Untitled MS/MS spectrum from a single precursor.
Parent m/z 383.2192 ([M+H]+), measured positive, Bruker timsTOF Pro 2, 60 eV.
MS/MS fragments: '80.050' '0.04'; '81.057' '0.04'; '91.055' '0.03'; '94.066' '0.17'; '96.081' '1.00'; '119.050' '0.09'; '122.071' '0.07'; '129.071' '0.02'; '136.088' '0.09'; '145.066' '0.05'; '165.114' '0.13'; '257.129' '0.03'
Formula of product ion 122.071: C6H8N3+
Single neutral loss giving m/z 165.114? C12H14N2O2
Which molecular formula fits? C20H26N6O2
Groups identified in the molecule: amide, tertiary amine, benzene ring, piperidine
What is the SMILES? O=C(CN1CCCCC1c1nc[nH]n1)NCc1cccc(C(=O)NC2CC2)c1
